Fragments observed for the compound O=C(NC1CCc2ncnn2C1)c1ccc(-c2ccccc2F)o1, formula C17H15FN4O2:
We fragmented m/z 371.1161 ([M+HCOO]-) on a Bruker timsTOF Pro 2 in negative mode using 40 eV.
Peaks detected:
119.0277[12]; 120.0569[71] <C6H6N3->; 161.0410[100] <C10H6FO->; 163.0613[54] <C7H7N4O->; 163.0678[19]; 163.0738[8]; 164.1159[3]; 325.1110[65] <C17H14FN4O2->
CCS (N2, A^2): 188.5
